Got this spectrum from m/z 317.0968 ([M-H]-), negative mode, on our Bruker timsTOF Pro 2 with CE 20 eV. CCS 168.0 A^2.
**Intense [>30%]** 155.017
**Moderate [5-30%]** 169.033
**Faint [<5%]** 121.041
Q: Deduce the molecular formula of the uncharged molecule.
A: C16H18N2O3S
Q: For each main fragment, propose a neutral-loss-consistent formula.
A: 169.033 C8H9O2S-, 155.017 C7H7O2S-
Q: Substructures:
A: amide; sulfone; benzene ring; pyridine
Q: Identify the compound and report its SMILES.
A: Cc1ccc(S(=O)(=O)CC(C)NC(=O)c2ccncc2)cc1
